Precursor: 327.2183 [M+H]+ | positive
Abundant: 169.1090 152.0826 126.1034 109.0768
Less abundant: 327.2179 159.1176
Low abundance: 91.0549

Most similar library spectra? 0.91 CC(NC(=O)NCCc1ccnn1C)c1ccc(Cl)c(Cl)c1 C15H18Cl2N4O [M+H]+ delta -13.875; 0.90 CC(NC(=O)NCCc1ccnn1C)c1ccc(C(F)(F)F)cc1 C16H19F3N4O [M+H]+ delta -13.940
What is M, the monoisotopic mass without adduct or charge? 326.2107
Formula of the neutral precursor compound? C19H26N4O
Translate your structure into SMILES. c1ccccc1CC1(NC(=O)NCCc2cnn(C)c2)CCCC1
Which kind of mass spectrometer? Bruker timsTOF Pro 2
Which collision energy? 20 eV
Collision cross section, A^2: 173.3
